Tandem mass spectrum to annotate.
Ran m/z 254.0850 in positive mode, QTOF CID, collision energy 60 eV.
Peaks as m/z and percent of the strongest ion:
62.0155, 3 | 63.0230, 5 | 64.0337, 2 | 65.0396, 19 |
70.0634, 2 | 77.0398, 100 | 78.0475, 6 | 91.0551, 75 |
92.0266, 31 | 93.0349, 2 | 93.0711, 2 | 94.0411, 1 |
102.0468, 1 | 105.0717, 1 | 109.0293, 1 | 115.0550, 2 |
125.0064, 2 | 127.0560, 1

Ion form [M+H-NH3]+; neutral M computed as 254.0850 + 16.0193 = 270.1043.
Formula: C12H18N2O3S, +1.7 ppm, RDBE 5 (one of 28 candidates at 10 ppm).
MS2 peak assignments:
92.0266 C6H4O+, loss of C6H12NO2S
91.0551 C7H7+, loss of C5H9NO3S
78.0475 C6H6+, loss of C6H10NO3S
77.0398 C6H5+, loss of C6H11NO3S; phenyl
65.0396 C5H5+, loss of C7H11NO3S
63.0230 C5H3+, loss of C7H13NO3S
Cleaved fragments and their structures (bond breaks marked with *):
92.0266 *Oc1cccc(*)c1
78.0475 *c1cccc(*)c1
77.0398 *c1cccc(*)c1
Pretty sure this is 3-ethoxy-N-[(1r,3r)-3-aminocyclobutyl]benzene-1-sulfonamide, C12H18N2O3S, SMILES CCOc1cccc(S(=O)(=O)NC2CC(N)C2)c1.
